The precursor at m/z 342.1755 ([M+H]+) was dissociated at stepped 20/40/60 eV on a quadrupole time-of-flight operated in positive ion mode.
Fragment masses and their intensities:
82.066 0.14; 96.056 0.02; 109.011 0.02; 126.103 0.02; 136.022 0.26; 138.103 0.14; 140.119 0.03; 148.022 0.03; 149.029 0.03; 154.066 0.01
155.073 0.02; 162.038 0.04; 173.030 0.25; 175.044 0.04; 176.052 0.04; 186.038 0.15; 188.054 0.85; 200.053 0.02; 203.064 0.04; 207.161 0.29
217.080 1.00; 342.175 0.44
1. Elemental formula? C18H23N5S
2. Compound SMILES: s1c(C2CCCN2Cc2nnc(C)n2CCC)nc2ccccc12
